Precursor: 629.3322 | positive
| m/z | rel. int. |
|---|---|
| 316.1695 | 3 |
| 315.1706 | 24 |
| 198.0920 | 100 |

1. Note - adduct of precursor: [2M+H]+
2. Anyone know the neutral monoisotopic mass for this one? 314.1630
3. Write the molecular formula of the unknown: C18H22N2O3
4. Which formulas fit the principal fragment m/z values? 315.1706 C18H23N2O3+; 198.0920 C13H12NO+
5. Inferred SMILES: CCN(CC(=O)OC)C(=O)c1ccc(-c2cccc(C)c2)n1C
6. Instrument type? Bruker timsTOF Pro 2
7. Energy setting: stepped 20/40/60 eV
8. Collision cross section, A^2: 253.9
